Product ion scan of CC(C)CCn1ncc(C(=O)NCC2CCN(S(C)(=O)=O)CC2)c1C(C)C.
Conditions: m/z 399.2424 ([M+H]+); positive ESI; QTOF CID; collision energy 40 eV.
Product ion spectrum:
strong (>30%): 137.071 207.150
medium (5-30%): 181.170
CCS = 198.1
